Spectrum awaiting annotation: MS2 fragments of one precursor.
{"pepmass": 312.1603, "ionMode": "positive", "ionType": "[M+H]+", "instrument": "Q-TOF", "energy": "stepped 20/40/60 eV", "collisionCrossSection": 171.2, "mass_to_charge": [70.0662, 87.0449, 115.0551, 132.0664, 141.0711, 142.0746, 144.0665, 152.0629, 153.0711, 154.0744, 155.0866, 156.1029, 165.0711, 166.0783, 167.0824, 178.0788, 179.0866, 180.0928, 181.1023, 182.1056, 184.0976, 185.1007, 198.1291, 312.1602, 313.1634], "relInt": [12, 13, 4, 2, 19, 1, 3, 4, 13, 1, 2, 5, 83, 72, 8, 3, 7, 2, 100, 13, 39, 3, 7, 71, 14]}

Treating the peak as [M+H]+ leaves a neutral of 312.1603 - 1.0073 = 311.1530 Da.
At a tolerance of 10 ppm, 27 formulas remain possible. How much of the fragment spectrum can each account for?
C10H23FN5O3P +2.5 ppm, 73%
C19H21NO3 +2.8 ppm, 87%
C9H19F2N7O3 +4.1 ppm, 64%
C17H18FN5 -5.1 ppm, 73%
C12H18FN7O2 +7.8 ppm, 79%
We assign C19H21NO3, which fits the MS/MS peaks best (+2.8 ppm; RDBE = 10).
Main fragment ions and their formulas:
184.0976 C9H14NO3+, loss of C10H8
181.1023 C14H13+, loss of C5H9NO3
166.0783 C13H10+, loss of C6H12NO3
165.0711 C13H9+, loss of C6H13NO3
141.0711 C11H9+, loss of C8H13NO3
Solution: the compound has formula C19H21NO3 and SMILES O=C(C1COCCO1)N1CCCC1c1cccc2ccccc12.
